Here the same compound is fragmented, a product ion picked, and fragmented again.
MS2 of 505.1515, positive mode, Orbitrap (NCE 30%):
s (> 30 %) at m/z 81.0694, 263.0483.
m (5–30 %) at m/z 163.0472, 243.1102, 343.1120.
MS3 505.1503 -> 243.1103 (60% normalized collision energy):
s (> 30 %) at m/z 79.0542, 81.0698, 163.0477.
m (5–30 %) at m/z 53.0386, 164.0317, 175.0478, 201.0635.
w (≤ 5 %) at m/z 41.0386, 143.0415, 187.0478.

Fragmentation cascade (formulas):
C24H24F3N4O3S+ -(C12H10N2O3S)-> C12H14F3N2+
Name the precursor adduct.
[M+H]+
Molecular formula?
C24H23F3N4O3S
Any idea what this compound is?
CCR6 inhibitor 1
Q: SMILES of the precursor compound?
NC(=O)c1cc(-c2ccc(S(=O)(=O)C3CCC(Nc4ccc(C(F)(F)F)cn4)CC3)cc2)ccn1
